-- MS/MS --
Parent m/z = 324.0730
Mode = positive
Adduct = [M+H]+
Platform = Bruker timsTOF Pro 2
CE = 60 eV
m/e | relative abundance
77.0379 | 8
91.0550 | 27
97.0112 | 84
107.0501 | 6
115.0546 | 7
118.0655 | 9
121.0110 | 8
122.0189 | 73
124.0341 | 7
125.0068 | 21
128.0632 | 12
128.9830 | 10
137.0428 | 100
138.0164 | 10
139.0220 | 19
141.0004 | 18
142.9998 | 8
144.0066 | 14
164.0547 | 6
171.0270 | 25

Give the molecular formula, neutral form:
C15H17NO3S2
Suggested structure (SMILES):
CN(Cc1ccc(S(C)=O)cc1)Cc1csc(C(=O)O)c1
